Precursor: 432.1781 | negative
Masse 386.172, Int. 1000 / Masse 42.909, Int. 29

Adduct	[M+HCOO]-
Formula	C20H25N3O5
Fragments	386.172 C20H24N3O5-
Smiles	C(CC(=O)N1CCC(n2cc(C(=O)O)cn2)CC1)c1cccc(OC)c1OC
Instrument	Orbitrap ID-X
Collision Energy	NCE 15
